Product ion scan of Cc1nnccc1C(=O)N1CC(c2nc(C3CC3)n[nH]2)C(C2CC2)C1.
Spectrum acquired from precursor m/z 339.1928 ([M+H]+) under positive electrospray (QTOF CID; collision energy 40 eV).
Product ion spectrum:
339.193 161
217.146 543
190.134 271
189.116 118
188.117 139
175.099 152
123.056 999
121.040 282
110.072 179
96.045 95
95.060 99
93.045 101
CCS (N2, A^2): 187.5
